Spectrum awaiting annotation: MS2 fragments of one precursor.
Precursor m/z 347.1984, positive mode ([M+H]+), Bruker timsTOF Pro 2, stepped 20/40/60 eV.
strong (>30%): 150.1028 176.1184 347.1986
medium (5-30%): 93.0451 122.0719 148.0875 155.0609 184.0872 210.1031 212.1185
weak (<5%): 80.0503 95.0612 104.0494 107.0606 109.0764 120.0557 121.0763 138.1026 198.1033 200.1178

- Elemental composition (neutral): C20H22N6
- Identify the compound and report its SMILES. Cc1ccc(N2CCCN(c3ccnc(-c4ccccc4)n3)CC2)nn1
- Substance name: 1-(6-methylpyridazin-3-yl)-4-(2-phenylpyrimidin-4-yl)-1,4-diazepane
